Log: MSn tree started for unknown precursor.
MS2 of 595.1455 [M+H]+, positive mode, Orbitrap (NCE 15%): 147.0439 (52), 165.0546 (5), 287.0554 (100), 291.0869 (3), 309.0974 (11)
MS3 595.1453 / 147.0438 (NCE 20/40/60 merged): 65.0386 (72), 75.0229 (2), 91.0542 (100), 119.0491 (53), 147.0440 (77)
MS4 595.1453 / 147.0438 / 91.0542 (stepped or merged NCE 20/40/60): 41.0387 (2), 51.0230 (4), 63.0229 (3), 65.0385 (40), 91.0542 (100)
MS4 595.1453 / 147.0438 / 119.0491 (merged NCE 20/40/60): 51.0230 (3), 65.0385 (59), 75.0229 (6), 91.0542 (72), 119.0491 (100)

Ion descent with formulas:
C30H27O13+, minus C21H20O11 gives C9H7O2+, minus C2O2 gives C7H7+
C30H27O13+, minus C21H20O11 gives C9H7O2+, minus CO gives C8H7O+
FORMULA	C30H26O13
SMILES	c1cc(O)c(O)cc1-c1cc(=O)c2ccc(OC3OC(COC(=O)C=Cc4ccc(O)cc4)C(O)C(O)C3O)c(O)c2o1
